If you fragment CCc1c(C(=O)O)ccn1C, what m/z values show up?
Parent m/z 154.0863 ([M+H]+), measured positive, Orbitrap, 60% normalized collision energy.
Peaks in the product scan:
tall (30-100%): 55.054,67.041,67.054,80.049,81.057,82.065,94.065. medium (5-30%): 41.038,44.013,65.038,84.080,93.057.
